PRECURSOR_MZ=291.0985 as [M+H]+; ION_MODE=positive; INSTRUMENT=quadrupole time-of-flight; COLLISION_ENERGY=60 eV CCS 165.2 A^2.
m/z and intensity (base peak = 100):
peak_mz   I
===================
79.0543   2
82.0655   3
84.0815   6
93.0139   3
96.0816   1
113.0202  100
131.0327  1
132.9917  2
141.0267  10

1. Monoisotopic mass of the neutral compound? 290.0901
2. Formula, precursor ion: C12H17F2N2O2S+
3. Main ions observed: 113.0202 C6H3F2+, 84.0815 C5H10N+
4. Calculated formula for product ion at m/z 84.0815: C5H10N+
5. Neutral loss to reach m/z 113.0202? C6H14N2O2S
6. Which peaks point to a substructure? 84.0815 = tetrahydropyridinium (piperidine type)
7. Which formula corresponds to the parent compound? C12H16F2N2O2S
8. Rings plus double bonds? 5
9. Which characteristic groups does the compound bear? primary amine; sulfonamide; benzene ring; piperidine; aryl fluoride
10. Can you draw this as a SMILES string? NCC1CCCCN1S(=O)(=O)c1cc(F)cc(F)c1
